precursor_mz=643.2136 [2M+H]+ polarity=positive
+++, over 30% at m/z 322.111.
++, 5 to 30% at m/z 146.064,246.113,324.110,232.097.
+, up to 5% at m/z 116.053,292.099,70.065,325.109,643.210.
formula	C16H19NO4S
fragments	322.111 C16H20NO4S+, 246.113 C14H16NO3+, 232.097 C13H14NO3+, 146.064 C6H12NOS+, 116.053 C5H10NS+
smiles	Cc1cc(=O)oc2cc(OCCN3CCS(=O)CC3)ccc12
instrument	Bruker timsTOF Pro 2
collision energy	stepped 20/40/60 eV
ccs	230.9
